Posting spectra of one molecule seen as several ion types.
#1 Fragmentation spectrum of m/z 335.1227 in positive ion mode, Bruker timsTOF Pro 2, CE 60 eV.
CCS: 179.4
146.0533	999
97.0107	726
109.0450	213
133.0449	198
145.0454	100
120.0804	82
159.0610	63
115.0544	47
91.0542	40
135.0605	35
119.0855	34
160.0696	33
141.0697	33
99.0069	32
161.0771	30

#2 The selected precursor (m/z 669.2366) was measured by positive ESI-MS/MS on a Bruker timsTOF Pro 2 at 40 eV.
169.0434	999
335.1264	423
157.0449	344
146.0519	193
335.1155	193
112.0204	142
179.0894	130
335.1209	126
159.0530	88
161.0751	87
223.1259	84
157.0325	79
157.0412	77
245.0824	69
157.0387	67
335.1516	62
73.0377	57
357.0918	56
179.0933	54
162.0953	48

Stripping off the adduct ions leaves 334.1154 from 335.1227 as [M+H]+; 334.1147 from 669.2366 as [2M+H]+.
Formula: C17H19FN2O2S
Fragments: from the [M+H]+ precursor, 146.0533 C10H7F+, 145.0454 C10H6F+, 133.0449 C9H6F+, 109.0450 C7H6F+, 97.0107 C5H5S+
Smiles: O=C(NCc1ccsc1)NCC1CCOC1c1ccc(F)cc1
